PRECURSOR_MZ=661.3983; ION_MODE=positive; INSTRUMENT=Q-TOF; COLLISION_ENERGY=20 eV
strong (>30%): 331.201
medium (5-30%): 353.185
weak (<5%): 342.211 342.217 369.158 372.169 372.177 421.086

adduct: [2M+H]+
neutral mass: 330.1943
precursor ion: C38H53N4O6+
fragments: 331.201 C19H27N2O3+
formula: C19H26N2O3
rdbe: 8
groups: amide; carbamate; benzene ring; pyrrolidine
smiles: Cc1cc(C)c(CC(=O)N2CCC(CN3CCOC3=O)C2)c(C)c1
